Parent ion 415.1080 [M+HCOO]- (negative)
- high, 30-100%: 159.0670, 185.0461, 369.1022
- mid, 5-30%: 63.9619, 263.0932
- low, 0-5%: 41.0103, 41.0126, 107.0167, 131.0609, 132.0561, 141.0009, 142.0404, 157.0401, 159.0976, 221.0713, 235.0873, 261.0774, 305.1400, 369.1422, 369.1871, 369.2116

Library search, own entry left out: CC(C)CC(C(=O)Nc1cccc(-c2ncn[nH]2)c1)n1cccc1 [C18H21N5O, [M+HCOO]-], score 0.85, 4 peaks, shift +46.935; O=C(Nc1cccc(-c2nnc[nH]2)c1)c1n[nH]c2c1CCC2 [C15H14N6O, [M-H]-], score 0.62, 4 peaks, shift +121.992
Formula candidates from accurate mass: C18H18N4O3S (-0.4 ppm), C15H22ClF3N2OS (+1.2 ppm), C13H18F4N4O2S (+3.1 ppm), C15H16F6N2O2 (-4.9 ppm); 61 CHNOPSFCl formulas within 5 ppm
Which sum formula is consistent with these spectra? C18H18N4O3S
Fragment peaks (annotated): 369.1022 C18H17N4O3S-; 263.0932 C15H11N4O-; 159.0670 C8H7N4-
List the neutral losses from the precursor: CH2O2 (formic acid from the adduct) to 369.1022
Unsaturation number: 12
SMILES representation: O=S(=O)(c1ccccc1C(=O)Nc1cccc(-c2ncn[nH]2)c1)C(C)C
MS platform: Orbitrap ID-X
Collision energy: NCE 15/20/60 merged
